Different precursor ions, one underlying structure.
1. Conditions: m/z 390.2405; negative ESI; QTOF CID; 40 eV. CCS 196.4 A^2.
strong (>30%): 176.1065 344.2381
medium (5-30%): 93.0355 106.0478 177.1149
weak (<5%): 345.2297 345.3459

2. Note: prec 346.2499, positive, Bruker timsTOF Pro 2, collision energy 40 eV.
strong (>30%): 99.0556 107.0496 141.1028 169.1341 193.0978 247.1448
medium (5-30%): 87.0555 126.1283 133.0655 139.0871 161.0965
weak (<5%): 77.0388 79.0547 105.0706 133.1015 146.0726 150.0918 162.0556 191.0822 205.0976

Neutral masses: 345.2423 from 390.2405 as [M+HCOO]-; 345.2426 from 346.2499 as [M+H]+.
1. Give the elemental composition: C20H31N3O2
2. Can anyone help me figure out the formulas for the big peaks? from the [M+H]+ precursor, 247.1448 C14H19N2O2+; 193.0978 C10H13N2O2+; 169.1341 C9H17N2O+; 107.0496 C7H7O+; 99.0556 C4H7N2O+
3. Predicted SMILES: CC1CCCCN1CCNC(=O)N(Cc1cccc(O)c1)CC1CC1
